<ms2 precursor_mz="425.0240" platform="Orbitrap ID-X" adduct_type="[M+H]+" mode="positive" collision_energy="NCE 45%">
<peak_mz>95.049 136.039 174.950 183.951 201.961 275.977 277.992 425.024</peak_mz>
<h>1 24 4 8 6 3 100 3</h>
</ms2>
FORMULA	C19H13BrN4O3
SMILES	Oc1cccc(-c2nc3cnc(Br)cn3c2Nc2ccc3c(c2)OCO3)c1
NAME	3-{3-[(2H-1,3-BENZODIOXOL-5-YL)AMINO]-6-BROMOIMIDAZO[1,2-A]PYRAZIN-2-YL}PHENOL
